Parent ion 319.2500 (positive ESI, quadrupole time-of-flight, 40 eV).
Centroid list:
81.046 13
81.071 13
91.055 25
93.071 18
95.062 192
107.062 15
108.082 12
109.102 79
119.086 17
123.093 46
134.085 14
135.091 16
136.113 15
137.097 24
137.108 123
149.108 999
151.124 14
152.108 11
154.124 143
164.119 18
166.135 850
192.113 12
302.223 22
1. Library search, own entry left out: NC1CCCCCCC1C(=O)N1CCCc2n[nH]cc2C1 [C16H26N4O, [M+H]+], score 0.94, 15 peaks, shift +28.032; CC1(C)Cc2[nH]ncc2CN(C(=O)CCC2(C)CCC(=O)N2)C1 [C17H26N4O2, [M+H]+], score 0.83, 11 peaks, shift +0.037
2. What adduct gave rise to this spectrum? [M+H]+
3. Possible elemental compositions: C15H31FN4O2 (-1.2 ppm), C18H30N4O (+2.4 ppm), C17H35ClN2O (-3.4 ppm), C18H38S2 (+3.9 ppm), C11H27FN10 (+7.2 ppm); 8 CHNOPSFCl formulas within 10 ppm
4. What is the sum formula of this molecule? C18H30N4O
5. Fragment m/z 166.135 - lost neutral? C9H15NO
6. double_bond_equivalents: 6
7. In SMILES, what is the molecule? CC1(C)Cc2[nH]ncc2CN(C(=O)C2CCCCCCC2N)C1
